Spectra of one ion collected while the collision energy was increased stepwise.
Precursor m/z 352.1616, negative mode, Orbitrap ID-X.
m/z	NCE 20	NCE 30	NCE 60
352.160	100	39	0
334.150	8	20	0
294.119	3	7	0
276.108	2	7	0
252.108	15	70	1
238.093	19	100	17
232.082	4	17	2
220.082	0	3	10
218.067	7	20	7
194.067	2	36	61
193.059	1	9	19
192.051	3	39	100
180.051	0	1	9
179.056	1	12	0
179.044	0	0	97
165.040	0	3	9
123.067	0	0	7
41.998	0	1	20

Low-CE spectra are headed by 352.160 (C15H22N5O5-); high-CE spectra are headed by 192.051 (C7H6N5O2-).
ADDUCT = [M-H]-
FRAGMENTS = 334.150 C15H20N5O4-, 252.108 C10H14N5O3-, 238.093 C9H12N5O3-, 232.082 C10H10N5O2-, 220.082 C9H10N5O2-, 218.067 C9H8N5O2-, 194.067 C7H8N5O2-, 192.051 C7H6N5O2-
FORMULA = C15H23N5O5
SMILES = C=CCOCC(O)Cn1c(NCC(C)O)nc2c1c(=O)[nH]c(=O)n2C
